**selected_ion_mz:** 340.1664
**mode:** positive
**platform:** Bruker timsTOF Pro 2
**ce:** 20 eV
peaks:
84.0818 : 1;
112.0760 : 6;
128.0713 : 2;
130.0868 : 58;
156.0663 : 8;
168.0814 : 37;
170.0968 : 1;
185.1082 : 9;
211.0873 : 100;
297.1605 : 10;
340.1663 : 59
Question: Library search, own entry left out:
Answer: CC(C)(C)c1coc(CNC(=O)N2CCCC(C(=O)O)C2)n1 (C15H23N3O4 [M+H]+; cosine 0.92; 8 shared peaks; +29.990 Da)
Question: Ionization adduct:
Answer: [M+H]+
Question: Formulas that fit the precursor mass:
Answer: C19H21N3O3 (+2.5 ppm), C14H27F2N3S2 (-6.8 ppm), C9H22ClF4N7 (+8.8 ppm); 44 CHNOPSFCl formulas within 10 ppm
Question: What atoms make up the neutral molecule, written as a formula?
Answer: C19H21N3O3
Question: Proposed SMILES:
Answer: O=C(O)C1CCN(C(=O)NCc2cccc(-c3ccccn3)c2)CC1
